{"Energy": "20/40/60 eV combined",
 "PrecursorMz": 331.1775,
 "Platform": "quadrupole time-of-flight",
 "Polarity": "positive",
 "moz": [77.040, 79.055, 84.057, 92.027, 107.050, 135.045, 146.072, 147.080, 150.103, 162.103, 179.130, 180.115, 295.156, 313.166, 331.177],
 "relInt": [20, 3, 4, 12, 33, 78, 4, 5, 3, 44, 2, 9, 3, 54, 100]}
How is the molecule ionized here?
[M+H]+
Determine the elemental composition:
C17H22N4O3
What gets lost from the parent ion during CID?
H2O (water) to 313.166
Which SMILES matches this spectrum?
COc1cccc(C(=O)NCC2CC(c3nncn3C)CC2O)c1
Compound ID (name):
N-{[(1R,2R,4S)-2-hydroxy-4-(4-methyl-4H-1,2,4-triazol-3-yl)cyclopentyl]methyl}-3-methoxybenzamide
